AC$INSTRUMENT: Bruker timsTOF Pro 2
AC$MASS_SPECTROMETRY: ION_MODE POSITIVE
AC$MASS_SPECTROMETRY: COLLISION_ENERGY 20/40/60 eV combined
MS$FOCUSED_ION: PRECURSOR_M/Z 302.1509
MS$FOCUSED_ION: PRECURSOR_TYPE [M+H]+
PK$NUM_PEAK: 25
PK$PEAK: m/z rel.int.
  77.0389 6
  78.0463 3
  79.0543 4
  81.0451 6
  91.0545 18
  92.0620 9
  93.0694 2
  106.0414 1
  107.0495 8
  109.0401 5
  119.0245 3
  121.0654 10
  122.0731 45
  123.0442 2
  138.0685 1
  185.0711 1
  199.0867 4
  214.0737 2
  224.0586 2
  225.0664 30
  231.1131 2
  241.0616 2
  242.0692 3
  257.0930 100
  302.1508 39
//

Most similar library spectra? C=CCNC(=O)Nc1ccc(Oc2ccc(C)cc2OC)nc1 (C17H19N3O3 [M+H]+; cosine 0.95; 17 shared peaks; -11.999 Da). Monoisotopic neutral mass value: 301.1426. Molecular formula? C16H19N3O3. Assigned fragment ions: 257.0930 C14H13N2O3+; 225.0664 C13H9N2O2+; 122.0731 C6H8N3+. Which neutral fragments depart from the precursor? C2H7N (dimethylamine or ethylamine) to 257.0930. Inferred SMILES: CCNC(=O)Nc1ccc(Oc2ccc(C)cc2OC)nc1. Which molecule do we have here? 3-ethyl-1-[6-(2-methoxy-4-methylphenoxy)pyridin-3-yl]urea.
